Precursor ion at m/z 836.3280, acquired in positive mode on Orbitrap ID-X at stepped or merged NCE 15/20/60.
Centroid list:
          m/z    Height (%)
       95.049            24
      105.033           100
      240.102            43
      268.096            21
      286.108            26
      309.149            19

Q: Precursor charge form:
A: [M+H-H2O]+
Q: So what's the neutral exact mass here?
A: 853.3310
Q: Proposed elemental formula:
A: C47H51NO14
Q: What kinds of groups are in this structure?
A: ester, amide, ketone, alcohol, benzene ring
Q: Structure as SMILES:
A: CC(=O)OC1C(=O)C2(C)C(O)CC3OCC3(OC(C)=O)C2C(OC(=O)c2ccccc2)C2(O)CC(OC(=O)C(O)C(NC(=O)c3ccccc3)c3ccccc3)C(C)=C1C2(C)C
Q: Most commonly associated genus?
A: Taxus
